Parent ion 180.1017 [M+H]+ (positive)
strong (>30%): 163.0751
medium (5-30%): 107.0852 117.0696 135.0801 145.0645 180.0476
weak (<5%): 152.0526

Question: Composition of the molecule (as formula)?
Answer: C10H13NO2
Question: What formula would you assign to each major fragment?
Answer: 163.0751 C10H11O2+, 135.0801 C9H11O+, 107.0852 C8H11+
Question: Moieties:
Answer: carboxylic acid, primary amine, benzene ring
Question: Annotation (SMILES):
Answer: Cc1cc(C)cc(C(N)C(=O)O)c1
Question: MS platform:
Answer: Orbitrap ID-X
Question: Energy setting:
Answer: NCE 20
